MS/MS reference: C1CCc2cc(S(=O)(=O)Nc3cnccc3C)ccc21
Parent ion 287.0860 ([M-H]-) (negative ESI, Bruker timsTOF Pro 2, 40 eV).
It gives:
#Ion m/z;Int.;label
63.964;0.15;O2S-
117.072;0.24;C9H9-
133.066;0.08;
181.033;1.00;C9H9O2S-
287.084;0.03;C15H15N2O2S-
CCS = 169.0
